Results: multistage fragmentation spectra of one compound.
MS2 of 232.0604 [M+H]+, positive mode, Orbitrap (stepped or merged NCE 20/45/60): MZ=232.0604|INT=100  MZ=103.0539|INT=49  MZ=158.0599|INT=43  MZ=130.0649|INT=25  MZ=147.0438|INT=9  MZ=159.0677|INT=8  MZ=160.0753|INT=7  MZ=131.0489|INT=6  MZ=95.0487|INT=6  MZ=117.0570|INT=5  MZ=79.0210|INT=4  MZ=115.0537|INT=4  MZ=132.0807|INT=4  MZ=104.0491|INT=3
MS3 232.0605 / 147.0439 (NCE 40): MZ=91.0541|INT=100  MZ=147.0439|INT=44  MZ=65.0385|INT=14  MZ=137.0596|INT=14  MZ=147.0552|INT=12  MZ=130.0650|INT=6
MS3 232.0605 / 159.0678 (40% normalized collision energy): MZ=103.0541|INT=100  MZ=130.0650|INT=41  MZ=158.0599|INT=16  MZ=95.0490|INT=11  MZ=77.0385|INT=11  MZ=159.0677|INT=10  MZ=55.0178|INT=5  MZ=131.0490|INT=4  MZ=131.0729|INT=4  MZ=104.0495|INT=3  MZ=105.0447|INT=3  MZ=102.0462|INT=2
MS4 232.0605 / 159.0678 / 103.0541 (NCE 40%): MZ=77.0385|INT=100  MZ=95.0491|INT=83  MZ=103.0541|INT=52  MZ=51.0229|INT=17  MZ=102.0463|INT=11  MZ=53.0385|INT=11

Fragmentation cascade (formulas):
C12H10NO4+, minus C2HO3 gives C10H9NO+, minus C2H2NO gives C8H7+
Q: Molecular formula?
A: C12H9NO4
Q: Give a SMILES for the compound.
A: O=C(O)c1cc(-c2ccc3c(c2)CCO3)on1
